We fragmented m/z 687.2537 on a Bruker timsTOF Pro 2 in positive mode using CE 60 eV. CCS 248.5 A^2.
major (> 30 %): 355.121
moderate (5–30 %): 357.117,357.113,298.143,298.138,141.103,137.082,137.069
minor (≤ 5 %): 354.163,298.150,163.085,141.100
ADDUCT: [2M+Na]+
FORMULA: C16H20N4O2S
FRAGMENTS: 163.085 C7H12N2NaO+, 141.103 C7H13N2O+, 137.069 C5H10N2NaO+
GROUPS: amide; tertiary amine; nitrile; pyrrolidine; thiophene
SMILES: CC(C(=O)Nc1sc2c(c1C#N)CCC2)N1CCC(C(N)=O)C1
